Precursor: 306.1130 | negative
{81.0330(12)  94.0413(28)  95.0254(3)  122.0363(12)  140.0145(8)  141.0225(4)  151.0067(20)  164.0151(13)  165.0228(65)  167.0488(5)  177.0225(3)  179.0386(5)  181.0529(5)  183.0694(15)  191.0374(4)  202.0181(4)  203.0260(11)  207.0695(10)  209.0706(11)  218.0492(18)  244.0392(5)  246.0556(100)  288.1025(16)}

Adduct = [M-H]-
Neutral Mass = 307.1200
Candidate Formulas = C11H21N3O5S (+0.3 ppm), C14H18ClN5O (+0.9 ppm), C10H19FN5O3P (-2.2 ppm), C12H14FN7O2 (+3.2 ppm), C13H23Cl2N3O (-5.0 ppm); 40 CHNOPSFCl formulas within 10 ppm
Formula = C14H18ClN5O
Fragments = 288.1025 C14H15ClN5-, 246.0556 C11H9ClN5-, 207.0695 C11H12ClN2-, 183.0694 C9H12ClN2-, 165.0228 C8H6ClN2-, 151.0067 C7H4ClN2-, 122.0363 C5H4N3O-, 94.0413 C4H4N3-
Smiles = CCCNc1ccc(Cl)cc1NC(=O)CCc1nnc[nH]1
Name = N-[5-chloro-2-(propylamino)phenyl]-3-(4H-1,2,4-triazol-3-yl)propanamide
Instrument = Bruker timsTOF Pro 2
Collision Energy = 40 eV
Ccs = 170.2
